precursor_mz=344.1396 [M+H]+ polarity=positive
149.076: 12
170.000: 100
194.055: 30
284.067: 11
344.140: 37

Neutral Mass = 343.1332
Candidate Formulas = C11H15F2N9O2 (+1.9 ppm), C13H27ClNO5P (+2.3 ppm), C18H18FN3O3 (-2.6 ppm); 31 CHNOPSFCl formulas within 5 ppm
Formula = C18H18FN3O3
Precursor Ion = C18H19FN3O3+
Fragments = 194.055 C8H8N3O3+, 149.076 C10H10F+
Instrument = Orbitrap ID-X
Collision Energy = 20% (normalized)
